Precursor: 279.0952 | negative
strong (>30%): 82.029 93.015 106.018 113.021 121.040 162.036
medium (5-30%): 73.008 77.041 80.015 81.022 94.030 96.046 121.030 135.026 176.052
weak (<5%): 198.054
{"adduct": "[M-H]-", "formula": "C14H14F2N2O2", "rdbe": "8", "smiles": "Cc1noc(C)c1C(=O)NC(C)c1ccc(F)cc1F", "instrument": "Bruker timsTOF Pro 2", "collision_energy": "40 eV", "ccs": "172.2"}
